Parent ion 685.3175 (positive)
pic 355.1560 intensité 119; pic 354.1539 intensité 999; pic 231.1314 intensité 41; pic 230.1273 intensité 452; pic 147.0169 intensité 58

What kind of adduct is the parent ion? [2M+Na]+
Molecular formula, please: C16H21N5O3
How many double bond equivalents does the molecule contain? 9
Structure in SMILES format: Cc1conc1NC(=O)N1CCC(Oc2cccnc2N(C)C)C1
Instrument: Bruker timsTOF Pro 2
Energy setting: stepped 20/40/60 eV
Collision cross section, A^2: 258.0
